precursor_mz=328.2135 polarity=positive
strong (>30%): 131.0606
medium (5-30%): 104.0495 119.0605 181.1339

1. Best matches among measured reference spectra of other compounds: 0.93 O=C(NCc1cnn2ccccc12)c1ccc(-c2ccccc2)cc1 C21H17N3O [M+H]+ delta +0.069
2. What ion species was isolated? [M+H]+
3. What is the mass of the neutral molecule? 327.2059
4. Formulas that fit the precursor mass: C18H25N5O (+1.0 ppm), C13H25F4N5 (+4.9 ppm), C12H27F2N5O3 (-6.0 ppm), C11H30N5O4P (+8.2 ppm); 19 CHNOPSFCl formulas within 10 ppm
5. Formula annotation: C18H25N5O
6. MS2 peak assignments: 181.1339 C10H17N2O+; 131.0606 C8H7N2+; 119.0605 C7H7N2+; 104.0495 C7H6N+
7. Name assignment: 7-methyl-N-({pyrazolo[1,5-a]pyridin-3-yl}methyl)-2,7-diazaspiro[4.5]decane-2-carboxamide
8. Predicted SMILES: c1ccc2c(CNC(=O)N3CCC4(CCCN(C)C4)C3)cnn2c1
9. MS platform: Bruker timsTOF Pro 2
10. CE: 40 eV
11. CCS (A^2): 172.7
